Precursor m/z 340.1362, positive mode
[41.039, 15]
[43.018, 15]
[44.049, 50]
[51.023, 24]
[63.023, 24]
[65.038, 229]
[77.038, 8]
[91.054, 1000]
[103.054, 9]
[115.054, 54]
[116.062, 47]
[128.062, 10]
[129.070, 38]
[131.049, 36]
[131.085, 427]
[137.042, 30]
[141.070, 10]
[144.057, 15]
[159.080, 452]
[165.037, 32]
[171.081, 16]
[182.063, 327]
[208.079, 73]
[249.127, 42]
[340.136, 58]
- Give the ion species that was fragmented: [M+H]+
- Candidate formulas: C20H21NO2S (-1.1 ppm), C15H22ClN5S (+1.4 ppm), C12H23ClFN5OS (-2.0 ppm), C15H21F4NOS (+2.7 ppm), C13H18FN7OS (+3.4 ppm); 24 CHNOPSFCl formulas within 5 ppm
- Formula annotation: C20H21NO2S
- List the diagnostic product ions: 91.054 = benzyl/tropylium
- Functional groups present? amide; thioether; benzene ring; furan
- Elucidated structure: c1cccc2cc(CC(C)NC(=O)CSCc3ccccc3)oc12
- Which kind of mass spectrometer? Orbitrap ID-X, MSn scans merged into one pseudo-MS2
- Energy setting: merged NCE 15/20/40/60
